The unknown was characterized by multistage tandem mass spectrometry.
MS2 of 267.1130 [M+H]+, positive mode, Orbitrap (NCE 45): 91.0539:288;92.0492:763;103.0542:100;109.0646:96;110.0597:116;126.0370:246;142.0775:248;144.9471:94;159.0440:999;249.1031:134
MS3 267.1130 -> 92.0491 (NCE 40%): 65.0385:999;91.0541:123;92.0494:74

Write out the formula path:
C16H15N2O2+ -(C10H9NO2)-> C6H6N+
{"formula": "C16H14N2O2", "smiles": "Cc1cccc2cc(C(=O)NCc3cccnc3)oc12"}
